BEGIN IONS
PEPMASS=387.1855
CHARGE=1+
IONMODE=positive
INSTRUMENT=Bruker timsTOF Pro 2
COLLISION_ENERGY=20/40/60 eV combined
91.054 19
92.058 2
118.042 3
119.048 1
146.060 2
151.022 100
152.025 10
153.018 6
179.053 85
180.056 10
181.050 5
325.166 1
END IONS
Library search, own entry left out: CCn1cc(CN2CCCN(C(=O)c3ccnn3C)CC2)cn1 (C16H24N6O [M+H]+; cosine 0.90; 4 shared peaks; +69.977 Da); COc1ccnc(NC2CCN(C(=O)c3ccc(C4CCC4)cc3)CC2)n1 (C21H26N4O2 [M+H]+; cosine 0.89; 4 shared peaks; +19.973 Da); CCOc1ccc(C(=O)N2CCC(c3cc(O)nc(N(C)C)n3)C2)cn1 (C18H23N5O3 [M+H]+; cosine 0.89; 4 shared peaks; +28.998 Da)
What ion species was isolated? [M+H]+
What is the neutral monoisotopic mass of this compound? 386.1776
Best-fit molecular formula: C20H26N4O2S
What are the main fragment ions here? 179.053 C10H11OS+; 151.022 C8H7OS+; 91.054 C7H7+
Give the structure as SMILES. CCSCc1ccccc1C(=O)N1CC(C(N)=O)C(c2cnn(C)c2C)C1
